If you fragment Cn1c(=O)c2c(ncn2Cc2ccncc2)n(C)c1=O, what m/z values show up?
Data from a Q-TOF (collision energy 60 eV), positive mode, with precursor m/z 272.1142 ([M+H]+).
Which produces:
m/z | Intensität | Zuordnung
65.0392 | 0.021 | 
66.0471 | 0.027 | 
67.0425 | 0.048 | 
92.0503 | 0.325 | C6H6N+
93.0579 | 1.000 | C6H7N+
118.0530 | 0.043 | 
119.0610 | 0.118 | 
